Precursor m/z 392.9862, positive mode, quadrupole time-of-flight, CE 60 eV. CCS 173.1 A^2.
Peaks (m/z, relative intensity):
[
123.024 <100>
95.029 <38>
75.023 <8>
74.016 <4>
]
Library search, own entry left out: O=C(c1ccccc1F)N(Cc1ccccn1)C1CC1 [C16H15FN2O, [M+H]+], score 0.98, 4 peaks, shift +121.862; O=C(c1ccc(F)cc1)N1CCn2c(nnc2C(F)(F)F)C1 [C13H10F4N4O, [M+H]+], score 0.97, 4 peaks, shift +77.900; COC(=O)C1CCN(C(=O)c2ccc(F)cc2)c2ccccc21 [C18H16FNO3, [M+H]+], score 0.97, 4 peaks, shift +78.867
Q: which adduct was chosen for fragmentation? [M+H]+
Assigned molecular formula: C14H9BrF4N2O2
Give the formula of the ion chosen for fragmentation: C14H10BrF4N2O2+
Main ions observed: 123.024 C7H4FO+, 95.029 C6H4F+
Suggested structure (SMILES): O=C(Nc1cc(Br)cnc1OCC(F)(F)F)c1ccccc1F
Compound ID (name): N-[5-bromo-2-(2,2,2-trifluoroethoxy)pyridin-3-yl]-2-fluorobenzamide
